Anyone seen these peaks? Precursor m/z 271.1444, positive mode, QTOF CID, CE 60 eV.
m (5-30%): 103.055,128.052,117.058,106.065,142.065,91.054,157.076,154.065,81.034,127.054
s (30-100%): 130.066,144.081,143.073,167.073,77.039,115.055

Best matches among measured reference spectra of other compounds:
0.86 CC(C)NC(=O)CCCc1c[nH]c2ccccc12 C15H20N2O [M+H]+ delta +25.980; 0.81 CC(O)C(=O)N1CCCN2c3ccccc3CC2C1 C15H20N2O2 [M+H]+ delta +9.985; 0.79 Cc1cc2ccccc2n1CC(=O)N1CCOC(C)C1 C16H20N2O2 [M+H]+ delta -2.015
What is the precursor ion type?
[M+H]+
Exact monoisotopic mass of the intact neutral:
270.1368
What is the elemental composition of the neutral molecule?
C16H18N2O2
Proposed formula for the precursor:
C16H19N2O2+
Substructure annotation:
amide, aniline nitrogen, benzene ring, furan
Structure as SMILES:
C=CCNC(=O)CN(Cc1ccco1)c1ccccc1
Identify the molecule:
2-{[(furan-2-yl)methyl](phenyl)amino}-N-(prop-2-en-1-yl)acetamide
